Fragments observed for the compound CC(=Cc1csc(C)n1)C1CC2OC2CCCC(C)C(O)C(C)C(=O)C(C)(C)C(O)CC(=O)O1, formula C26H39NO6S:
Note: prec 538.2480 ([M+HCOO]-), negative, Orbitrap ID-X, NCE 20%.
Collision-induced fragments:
Ion m/z	Height	label
44.9977	35
59.0133	3	C2H3O2-
68.9976	21
127.0759	2
182.0636	4
322.1463	3
392.1517	82
474.2290	2	C26H36NO5S-
492.2404	100	C26H38NO6S-
538.2474	3
